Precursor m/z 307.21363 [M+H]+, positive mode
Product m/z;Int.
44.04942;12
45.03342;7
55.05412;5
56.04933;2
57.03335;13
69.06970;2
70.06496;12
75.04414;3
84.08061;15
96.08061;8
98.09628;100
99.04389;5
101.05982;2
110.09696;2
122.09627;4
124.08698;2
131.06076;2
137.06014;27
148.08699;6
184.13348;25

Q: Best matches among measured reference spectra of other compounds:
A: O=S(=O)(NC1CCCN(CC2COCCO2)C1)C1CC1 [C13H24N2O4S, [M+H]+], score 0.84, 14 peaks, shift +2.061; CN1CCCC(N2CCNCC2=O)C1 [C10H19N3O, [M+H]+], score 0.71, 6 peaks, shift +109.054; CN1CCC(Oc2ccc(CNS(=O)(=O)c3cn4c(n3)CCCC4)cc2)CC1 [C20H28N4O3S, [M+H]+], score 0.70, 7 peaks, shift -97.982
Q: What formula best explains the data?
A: C16H26N4O2
Q: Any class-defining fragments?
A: 84.08061 = tetrahydropyridinium (piperidine type)
Q: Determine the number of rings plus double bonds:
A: 6
Q: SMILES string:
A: Cc1cnc(N(C)C2CCCN(CC3COCCO3)C2)nc1
Q: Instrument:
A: Orbitrap ID-X
Q: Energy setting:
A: NCE 60%
